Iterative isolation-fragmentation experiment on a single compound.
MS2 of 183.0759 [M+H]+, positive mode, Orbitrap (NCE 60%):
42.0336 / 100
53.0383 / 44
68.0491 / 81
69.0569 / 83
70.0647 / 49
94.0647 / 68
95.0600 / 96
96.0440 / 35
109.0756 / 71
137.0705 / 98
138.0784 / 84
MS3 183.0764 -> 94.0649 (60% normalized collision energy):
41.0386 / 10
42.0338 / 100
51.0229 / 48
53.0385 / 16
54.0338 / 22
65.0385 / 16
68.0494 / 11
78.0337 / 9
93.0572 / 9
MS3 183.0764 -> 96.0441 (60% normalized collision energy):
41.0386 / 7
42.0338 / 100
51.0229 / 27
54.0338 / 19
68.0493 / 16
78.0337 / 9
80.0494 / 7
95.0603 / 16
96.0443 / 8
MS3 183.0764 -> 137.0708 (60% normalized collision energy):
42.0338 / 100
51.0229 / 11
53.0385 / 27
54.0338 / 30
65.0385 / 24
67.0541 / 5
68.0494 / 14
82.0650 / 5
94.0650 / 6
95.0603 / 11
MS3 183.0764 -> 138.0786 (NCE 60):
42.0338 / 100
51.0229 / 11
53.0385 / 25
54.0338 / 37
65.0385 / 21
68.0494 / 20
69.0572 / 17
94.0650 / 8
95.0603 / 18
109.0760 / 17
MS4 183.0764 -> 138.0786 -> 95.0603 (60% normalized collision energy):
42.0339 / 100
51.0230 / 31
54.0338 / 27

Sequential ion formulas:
C8H11N2O3+ -(CH2O2)-> C7H9N2O+
C8H11N2O3+ -(CHO2)-> C7H10N2O+ -(C2H3O)-> C5H7N2+
1. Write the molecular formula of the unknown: C8H10N2O3
2. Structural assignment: Cc1nc(=O)[nH]c(C)c1CC(=O)O
